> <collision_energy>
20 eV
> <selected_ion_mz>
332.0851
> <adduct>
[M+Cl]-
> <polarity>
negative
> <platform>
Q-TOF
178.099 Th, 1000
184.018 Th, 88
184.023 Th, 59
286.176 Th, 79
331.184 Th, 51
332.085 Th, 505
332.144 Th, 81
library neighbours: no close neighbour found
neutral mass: 297.1147
formula: C13H19N3O3S
precursor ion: C13H19ClN3O3S-
fragments: 178.099 C9H12N3O-
groups: sulfone; urea; pyridine
name: 3-(1,1-dioxo-1lambda6-thiolan-3-yl)-3-methyl-1-[(6-methylpyridin-3-yl)methyl]urea
smiles: C(=O)(NCc1ccc(C)nc1)N(C)C1CCS(=O)(=O)C1
